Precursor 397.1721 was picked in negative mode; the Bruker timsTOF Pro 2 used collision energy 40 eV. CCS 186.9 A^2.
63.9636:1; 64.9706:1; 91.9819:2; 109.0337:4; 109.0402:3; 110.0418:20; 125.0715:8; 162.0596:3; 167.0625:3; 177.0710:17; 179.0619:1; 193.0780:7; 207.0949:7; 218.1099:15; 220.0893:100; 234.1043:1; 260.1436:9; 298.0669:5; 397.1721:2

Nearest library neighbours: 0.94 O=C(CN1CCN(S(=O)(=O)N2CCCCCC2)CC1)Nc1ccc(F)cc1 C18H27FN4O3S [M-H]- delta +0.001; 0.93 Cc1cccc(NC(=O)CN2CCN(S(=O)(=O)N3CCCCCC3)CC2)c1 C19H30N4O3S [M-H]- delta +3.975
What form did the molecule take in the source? [M-H]-
Suggest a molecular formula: C18H27FN4O3S
Note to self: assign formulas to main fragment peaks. 260.1436 C11H22N3O2S-, 220.0893 C11H11FN3O-, 218.1099 C12H13FN3-, 125.0715 C6H9N2O-, 110.0418 C6H5FN-
Key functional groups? amide, tertiary amine, sulfonamide, benzene ring, piperazine, aryl fluoride
Which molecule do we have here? 2-[4-(azepane-1-sulfonyl)piperazin-1-yl]-N-(3-fluorophenyl)acetamide
Structure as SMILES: O=C(CN1CCN(S(=O)(=O)N2CCCCCC2)CC1)Nc1cccc(F)c1
